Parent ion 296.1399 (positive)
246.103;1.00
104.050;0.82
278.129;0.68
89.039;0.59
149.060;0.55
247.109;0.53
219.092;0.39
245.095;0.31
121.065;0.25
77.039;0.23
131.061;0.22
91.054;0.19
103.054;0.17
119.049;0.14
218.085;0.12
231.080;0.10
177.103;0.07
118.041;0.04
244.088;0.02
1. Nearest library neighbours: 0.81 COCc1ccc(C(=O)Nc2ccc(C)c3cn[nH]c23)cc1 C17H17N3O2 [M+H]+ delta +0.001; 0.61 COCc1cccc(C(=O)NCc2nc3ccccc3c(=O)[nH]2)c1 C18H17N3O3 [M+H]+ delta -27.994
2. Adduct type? [M+H]+
3. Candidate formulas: C10H17N9S (-0.5 ppm), C12H20F3N3S (-1.3 ppm), C17H17N3O2 (+1.9 ppm), C15H22NO3P (-3.7 ppm), C11H22ClN3O4 (+9.3 ppm); 23 CHNOPSFCl formulas within 10 ppm
4. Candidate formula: C17H17N3O2
5. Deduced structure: COCc1cccc(C(=O)Nc2ccc(C)c3cn[nH]c23)c1
6. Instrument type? Bruker timsTOF Pro 2
7. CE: 40 eV
8. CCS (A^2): 173.2
